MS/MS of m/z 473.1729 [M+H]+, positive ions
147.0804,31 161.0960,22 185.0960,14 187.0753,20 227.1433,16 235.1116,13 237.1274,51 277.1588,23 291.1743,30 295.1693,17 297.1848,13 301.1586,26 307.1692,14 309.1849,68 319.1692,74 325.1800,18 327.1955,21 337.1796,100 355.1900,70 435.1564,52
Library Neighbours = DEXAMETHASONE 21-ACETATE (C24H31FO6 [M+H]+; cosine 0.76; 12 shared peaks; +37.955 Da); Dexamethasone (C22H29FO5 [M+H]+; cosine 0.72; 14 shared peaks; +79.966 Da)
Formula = C22H30FO8P
Smiles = CC1CC2C3CCC4=CC(=O)C=CC4(C)C3(F)C(O)CC2(C)C1(O)C(=O)COP(=O)(O)O
Instrument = Orbitrap ID-X
Collision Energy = NCE 15
